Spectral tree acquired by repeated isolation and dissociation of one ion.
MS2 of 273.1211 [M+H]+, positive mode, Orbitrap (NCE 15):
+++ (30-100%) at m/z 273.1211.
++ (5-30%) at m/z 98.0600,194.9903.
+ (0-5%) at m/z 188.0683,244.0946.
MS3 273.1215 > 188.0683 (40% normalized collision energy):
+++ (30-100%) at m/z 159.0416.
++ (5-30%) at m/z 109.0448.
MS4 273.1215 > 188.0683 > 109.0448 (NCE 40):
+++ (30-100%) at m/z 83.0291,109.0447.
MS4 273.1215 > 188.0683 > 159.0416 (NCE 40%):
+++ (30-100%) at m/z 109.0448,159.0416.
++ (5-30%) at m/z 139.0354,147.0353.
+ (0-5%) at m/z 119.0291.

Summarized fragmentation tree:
C13H16F3N2O+ -(C4H7NO)-> C9H9F3N+ -(C2H3F2N)-> C7H6F+
C13H16F3N2O+ -(C4H7NO)-> C9H9F3N+ -(CH3N)-> C8H6F3+
formula: C13H15F3N2O
smiles: O=C(NCc1cccc(C(F)(F)F)c1)C1CCNC1
